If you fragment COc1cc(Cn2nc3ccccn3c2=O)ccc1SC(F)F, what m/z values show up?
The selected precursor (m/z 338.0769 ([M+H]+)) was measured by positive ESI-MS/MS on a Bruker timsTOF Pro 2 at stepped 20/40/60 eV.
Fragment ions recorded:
(77.039,2%) [C6H5+]
(78.034,3%)
(110.018,7%)
(138.014,21%)
(148.051,5%) [C7H6N3O+]
(151.020,3%)
(153.038,100%)
(183.028,5%) [C9H8FOS+]
(203.034,93%) [C9H9F2OS+]
(338.080,5%) [C15H14F2N3O2S+]
Ion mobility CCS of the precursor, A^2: 175.9
